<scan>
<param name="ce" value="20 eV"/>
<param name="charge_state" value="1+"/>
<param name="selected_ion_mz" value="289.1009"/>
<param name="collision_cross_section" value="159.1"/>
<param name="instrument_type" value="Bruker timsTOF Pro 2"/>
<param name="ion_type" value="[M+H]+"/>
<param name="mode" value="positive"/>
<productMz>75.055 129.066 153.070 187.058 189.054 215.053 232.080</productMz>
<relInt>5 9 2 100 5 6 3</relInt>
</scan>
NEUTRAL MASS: 288.0932
FORMULA: C15H16N2O2S
GROUPS: amide; imide; urea; thioether; benzene ring
SMILES: CNC(=O)NC(=O)C(C)Sc1ccc2ccccc2c1
